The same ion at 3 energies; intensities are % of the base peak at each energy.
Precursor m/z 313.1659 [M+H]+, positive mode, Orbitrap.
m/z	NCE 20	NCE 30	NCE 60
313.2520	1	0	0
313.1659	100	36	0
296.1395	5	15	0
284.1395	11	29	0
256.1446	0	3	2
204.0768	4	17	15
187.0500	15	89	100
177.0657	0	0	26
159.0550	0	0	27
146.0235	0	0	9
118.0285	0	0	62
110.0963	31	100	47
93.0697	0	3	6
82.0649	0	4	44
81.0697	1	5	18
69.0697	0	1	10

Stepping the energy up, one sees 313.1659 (C17H21N4O2+) lose its lead to 187.0500 (C10H7N2O2+).
Give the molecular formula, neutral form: C17H20N4O2. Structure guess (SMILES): Cc1nc2cc(C(=O)NC3CCNC34CCC4)ccc2c(=O)[nH]1.
